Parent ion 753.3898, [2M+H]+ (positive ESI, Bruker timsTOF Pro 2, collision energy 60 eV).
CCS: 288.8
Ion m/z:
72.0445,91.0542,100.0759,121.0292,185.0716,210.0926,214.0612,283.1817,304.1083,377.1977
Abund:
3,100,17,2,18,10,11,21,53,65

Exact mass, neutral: 376.1899
Elemental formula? C22H24N4O2
Notable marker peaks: 91.0542 = benzyl/tropylium
Index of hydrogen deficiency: 13
Does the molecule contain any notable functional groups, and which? amide; benzene ring; pyrazole
Deduced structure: CCN(CC)C(=O)c1ccc(NC(=O)c2cnn(Cc3ccccc3)c2)cc1
